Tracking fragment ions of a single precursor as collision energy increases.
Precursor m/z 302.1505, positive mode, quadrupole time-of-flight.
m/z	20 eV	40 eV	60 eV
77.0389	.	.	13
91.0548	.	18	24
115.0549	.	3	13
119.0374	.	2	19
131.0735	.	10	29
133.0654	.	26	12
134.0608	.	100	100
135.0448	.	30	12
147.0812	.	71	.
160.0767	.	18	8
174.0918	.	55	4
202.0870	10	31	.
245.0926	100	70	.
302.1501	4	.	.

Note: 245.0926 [C13H13N2O3+] is the top peak at low CE, replaced by 134.0608 [C8H8NO+] once the energy is high.
- Precursor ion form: [M+H]+
- MS2 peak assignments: 245.0926 C13H13N2O3+, 202.0870 C12H12NO2+, 174.0918 C11H12NO+, 160.0767 C10H10NO+, 134.0608 C8H8NO+, 131.0735 C9H9N+, 91.0548 C7H7+, 77.0389 C6H5+
- Based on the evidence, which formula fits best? C16H19N3O3
- SMILES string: COc1ccc(-c2nc(CCNC(=O)N3CCC3)co2)cc1
- Molecule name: N-{2-[2-(4-methoxyphenyl)-1,3-oxazol-4-yl]ethyl}azetidine-1-carboxamide
